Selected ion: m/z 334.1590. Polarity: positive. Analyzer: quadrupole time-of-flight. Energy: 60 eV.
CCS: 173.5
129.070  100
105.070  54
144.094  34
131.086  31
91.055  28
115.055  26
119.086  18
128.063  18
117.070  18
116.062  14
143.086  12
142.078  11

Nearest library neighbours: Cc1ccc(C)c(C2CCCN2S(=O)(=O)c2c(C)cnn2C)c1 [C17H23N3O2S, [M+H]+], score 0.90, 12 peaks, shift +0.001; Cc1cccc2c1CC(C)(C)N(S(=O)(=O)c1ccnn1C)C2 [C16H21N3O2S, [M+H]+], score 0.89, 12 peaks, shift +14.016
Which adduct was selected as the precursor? [M+H]+
Formulas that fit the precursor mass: C12H26F2NO5P (+0.2 ppm), C17H23N3O2S (+1.9 ppm), C14H27N3O2S2 (-8.2 ppm), C17H20FN3O3 (+8.6 ppm); 47 CHNOPSFCl formulas within 10 ppm
Which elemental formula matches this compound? C17H23N3O2S
Key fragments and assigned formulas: 144.094 C11H12+, 131.086 C10H11+, 129.070 C10H9+, 105.070 C8H9+, 91.055 C7H7+
Proper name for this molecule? 2-[(1,2-dimethyl-1H-imidazol-4-yl)sulfonyl]-3,3,5-trimethyl-1,2,3,4-tetrahydroisoquinoline
Tentative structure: Cc1cccc2c1CC(C)(C)N(S(=O)(=O)c1cn(C)c(C)n1)C2
